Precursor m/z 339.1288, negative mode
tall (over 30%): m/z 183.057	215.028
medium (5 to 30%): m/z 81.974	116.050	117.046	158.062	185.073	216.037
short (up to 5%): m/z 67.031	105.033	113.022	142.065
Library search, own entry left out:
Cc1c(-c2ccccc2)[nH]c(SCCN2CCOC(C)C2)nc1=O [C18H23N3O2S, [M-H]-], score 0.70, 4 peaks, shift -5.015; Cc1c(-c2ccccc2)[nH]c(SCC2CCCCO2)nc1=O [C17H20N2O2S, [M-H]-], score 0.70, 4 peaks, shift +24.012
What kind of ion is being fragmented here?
[M-H]-
Elemental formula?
C18H20N4OS
Structure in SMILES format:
n1(C(C)C)ccnc1CSc1nc(=O)c(C)c(-c2ccccc2)[nH]1
Instrument:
Bruker timsTOF Pro 2
Energy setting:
60 eV
Collision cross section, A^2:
184.6
